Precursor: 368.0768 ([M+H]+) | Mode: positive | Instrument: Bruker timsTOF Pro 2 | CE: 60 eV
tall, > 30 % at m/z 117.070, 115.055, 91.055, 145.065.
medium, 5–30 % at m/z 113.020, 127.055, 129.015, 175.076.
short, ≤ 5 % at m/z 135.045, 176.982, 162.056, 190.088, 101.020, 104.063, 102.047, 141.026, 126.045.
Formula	C17H15F2NO4S
Rdbe	10
Smiles	O=S(=O)(c1ccc(F)cc1F)N1CCCC1c1ccc2c(c1)OCO2
